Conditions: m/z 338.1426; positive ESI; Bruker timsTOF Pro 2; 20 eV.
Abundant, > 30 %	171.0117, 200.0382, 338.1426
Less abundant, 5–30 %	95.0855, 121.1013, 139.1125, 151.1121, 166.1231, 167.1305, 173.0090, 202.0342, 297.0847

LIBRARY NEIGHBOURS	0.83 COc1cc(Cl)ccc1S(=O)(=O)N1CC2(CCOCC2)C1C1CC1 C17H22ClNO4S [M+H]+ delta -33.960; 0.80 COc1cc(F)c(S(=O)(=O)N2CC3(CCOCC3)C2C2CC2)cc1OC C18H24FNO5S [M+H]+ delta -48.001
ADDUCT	[M+H]+
NEUTRAL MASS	337.1348
FORMULA	C17H23NO4S
PRECURSOR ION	C17H24NO4S+
FRAGMENTS	200.0382 C8H10NO3S+; 171.0117 C7H7O3S+; 167.1305 C10H17NO+
SMILES	COc1ccccc1S(=O)(=O)N1CC2(CCOCC2)C1C1CC1
